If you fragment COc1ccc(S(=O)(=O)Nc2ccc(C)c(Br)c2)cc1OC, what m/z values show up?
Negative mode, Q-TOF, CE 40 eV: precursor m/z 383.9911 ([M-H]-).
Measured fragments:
major, above 30% of base peak: [289.982, 367.960 [C14H11BrNO4S-], 78.920 [Br-], 353.944 [C13H9BrNO4S-]]
moderate, 5-30%: [225.079, 339.965 [C13H11BrNO3S-], 210.056, 303.998, 261.986, 95.014]
